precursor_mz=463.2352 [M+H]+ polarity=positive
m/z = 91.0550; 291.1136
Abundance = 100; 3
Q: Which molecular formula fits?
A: C26H30N4O4
Q: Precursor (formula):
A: C26H31N4O4+
Q: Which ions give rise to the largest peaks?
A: 91.0550 C7H7+
Q: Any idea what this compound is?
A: ethyl 4-[1-benzyl-3-(4-methoxyphenyl)-1H-pyrazole-4-amido]piperidine-1-carboxylate
Q: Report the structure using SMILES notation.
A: CCOC(=O)N1CCC(NC(=O)c2cn(Cc3ccccc3)nc2-c2ccc(OC)cc2)CC1
Q: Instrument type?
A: Bruker timsTOF Pro 2
Q: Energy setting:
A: 60 eV
Q: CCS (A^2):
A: 213.9
